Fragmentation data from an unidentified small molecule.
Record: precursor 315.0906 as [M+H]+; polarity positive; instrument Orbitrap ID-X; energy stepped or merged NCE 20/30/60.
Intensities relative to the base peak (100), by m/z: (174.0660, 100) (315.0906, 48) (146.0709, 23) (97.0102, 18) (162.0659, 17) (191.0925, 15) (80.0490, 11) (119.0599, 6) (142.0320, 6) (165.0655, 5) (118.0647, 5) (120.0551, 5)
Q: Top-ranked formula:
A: C15H14N4O2S
Q: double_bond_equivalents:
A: 11
Q: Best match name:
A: 7-[2-(2-thienyl)acetyl]-5,6,7,8-tetrahydropyrazolo[1,5-a]pyrido[4,3-d]pyrimidin-9(1H)-one
Q: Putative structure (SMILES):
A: O=C(Cc1cccs1)N1CCc2nc3cc[nH]n3c(=O)c2C1
